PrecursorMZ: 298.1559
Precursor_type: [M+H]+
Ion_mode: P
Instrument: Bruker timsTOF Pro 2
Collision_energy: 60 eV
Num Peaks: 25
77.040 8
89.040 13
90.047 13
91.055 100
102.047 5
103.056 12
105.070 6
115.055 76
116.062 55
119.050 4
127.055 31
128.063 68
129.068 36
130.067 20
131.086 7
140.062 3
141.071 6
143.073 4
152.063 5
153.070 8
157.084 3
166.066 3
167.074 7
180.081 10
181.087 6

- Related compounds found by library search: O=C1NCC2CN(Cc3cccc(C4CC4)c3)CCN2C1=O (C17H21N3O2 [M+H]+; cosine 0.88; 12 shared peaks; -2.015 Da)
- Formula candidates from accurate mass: C8H21FN7O2P (+2.6 ppm), C17H19N3O2 (+3.0 ppm), C14H23ClF3N (+5.1 ppm), C12H17F2N7 (-9.2 ppm), C10H24FN5S2 (+9.8 ppm); 22 CHNOPSFCl formulas within 10 ppm
- Give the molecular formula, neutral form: C17H19N3O2
- Precursor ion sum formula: C17H20N3O2+
- Structure, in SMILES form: C1(N(C(=O)c2cccc(Cn3ccnc3)c2)C2COC2)CC1
